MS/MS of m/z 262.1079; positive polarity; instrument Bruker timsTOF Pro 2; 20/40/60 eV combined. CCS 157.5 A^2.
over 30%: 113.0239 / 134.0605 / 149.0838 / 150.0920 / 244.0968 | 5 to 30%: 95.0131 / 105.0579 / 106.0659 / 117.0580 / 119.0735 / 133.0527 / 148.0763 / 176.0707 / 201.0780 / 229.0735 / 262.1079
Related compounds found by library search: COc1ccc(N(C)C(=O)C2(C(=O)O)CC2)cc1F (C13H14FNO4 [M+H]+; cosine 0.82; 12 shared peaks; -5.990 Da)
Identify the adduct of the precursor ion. [M+H]+
Candidate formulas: C7H15N7O2S (-0.7 ppm), C6H17ClFN5O3 (+0.9 ppm), C9H18F3NO2S (-1.6 ppm), C14H15NO4 (+2.0 ppm), C9H16ClN5O2 (+5.3 ppm); 17 CHNOPSFCl formulas within 10 ppm
Neutral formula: C14H15NO4
What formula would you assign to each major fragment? 244.0968 C14H14NO3+; 150.0920 C9H12NO+; 134.0605 C8H8NO+
Top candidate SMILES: COc1ccc2c(c1)CCN2C(=O)C1(C(=O)O)CC1
